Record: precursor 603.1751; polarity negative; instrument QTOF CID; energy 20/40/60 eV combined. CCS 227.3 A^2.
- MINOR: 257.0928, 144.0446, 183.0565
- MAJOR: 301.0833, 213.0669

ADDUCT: [2M-H]-
NEUTRAL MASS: 302.0903
FORMULA: C15H14N2O5
PRECURSOR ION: C30H27N4O10-
FRAGMENTS: 301.0833 C15H13N2O5-, 257.0928 C14H13N2O3-, 213.0669 C12H9N2O2-
SMILES: O=C(O)C1CN(C(=O)c2cc(O)nc3ccccc23)CCO1
